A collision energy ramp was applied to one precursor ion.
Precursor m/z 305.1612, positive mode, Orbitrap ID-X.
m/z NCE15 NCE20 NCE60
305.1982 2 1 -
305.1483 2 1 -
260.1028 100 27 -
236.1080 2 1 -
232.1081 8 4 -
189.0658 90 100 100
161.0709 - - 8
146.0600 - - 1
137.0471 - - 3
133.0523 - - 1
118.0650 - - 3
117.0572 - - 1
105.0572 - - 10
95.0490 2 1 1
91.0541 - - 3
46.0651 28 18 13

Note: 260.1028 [C13H14N3O3+] is the top peak at low CE, replaced by 189.0658 [C10H9N2O2+] once the energy is high.
1. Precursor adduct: [M+H]+
2. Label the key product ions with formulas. 260.1028 C13H14N3O3+; 189.0658 C10H9N2O2+; 46.0651 C2H8N+
3. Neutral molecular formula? C15H20N4O3
4. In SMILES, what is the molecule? c1(C(=O)NC(C)C(=O)N(C)C)ccc(N2CCNC2=O)cc1
